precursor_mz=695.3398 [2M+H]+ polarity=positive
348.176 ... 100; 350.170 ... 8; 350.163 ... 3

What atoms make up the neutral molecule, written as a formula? C18H25N3O2S
Instrument: Bruker timsTOF Pro 2
Collision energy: 20 eV
Collision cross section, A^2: 251.8
